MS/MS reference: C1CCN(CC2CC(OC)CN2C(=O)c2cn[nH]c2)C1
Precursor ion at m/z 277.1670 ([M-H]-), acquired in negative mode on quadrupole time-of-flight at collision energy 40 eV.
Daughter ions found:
277.167 100
245.141 20
206.097 3
162.066 4
161.060 5
160.052 7
94.017 81
Ion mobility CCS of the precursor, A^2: 176.1
